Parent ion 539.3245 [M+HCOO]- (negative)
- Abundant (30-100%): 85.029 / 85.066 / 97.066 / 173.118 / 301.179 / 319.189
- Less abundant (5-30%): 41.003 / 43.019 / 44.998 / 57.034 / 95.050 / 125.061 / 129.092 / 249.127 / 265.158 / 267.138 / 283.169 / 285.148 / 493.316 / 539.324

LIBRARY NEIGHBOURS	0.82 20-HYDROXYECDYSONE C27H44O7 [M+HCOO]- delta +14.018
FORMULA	C28H46O7
PRECURSOR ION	C29H47O9-
FRAGMENTS	319.189 C19H27O4-, 173.118 C9H17O3-, 97.066 C6H9O-
CLASS	Bile acids, alcohols and derivatives
NP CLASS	Terpenoids; Steroids
SMILES	CC(CC(O)C(C)(O)C1CCC2(O)C3=CC(=O)C4CC(O)C(O)CC4(C)C3CCC12C)C(C)(C)O
NAME	Makisteron-A
REPORTED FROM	Taxus cuspidata, Rhaponticum carthamoides, among others
INSTRUMENT	Orbitrap ID-X, MSn scans merged into one pseudo-MS2
COLLISION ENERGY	NCE 20/30/40/60 merged
